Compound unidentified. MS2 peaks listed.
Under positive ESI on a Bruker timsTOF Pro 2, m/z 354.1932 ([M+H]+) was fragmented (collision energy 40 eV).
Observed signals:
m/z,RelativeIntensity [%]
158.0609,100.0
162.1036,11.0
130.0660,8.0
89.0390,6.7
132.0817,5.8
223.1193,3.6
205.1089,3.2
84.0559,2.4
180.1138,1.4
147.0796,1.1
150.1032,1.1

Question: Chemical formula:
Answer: C19H23N5O2
Question: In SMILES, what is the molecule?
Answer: Cn1cnnc1C1CC(O)C(CNC(=O)c2cc3ccccc3n2C)C1
